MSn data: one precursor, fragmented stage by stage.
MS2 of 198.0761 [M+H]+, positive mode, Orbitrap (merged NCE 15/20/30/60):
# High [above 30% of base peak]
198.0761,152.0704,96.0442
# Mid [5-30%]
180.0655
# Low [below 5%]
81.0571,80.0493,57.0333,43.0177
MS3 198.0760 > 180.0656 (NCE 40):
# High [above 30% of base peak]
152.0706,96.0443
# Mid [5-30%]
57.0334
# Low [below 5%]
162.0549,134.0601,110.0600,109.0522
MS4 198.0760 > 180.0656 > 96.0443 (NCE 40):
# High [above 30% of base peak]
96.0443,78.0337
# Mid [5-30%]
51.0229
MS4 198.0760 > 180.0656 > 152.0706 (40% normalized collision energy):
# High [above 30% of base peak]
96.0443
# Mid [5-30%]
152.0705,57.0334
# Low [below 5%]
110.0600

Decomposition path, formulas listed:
C9H12NO4+ -(H2O)-> C9H10NO3+ -(C4H4O2)-> C5H6NO+
C9H12NO4+ -(H2O)-> C9H10NO3+ -(CO)-> C8H10NO2+
formula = C9H11NO4
smiles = CC(O)(Cn1ccccc1=O)C(=O)O
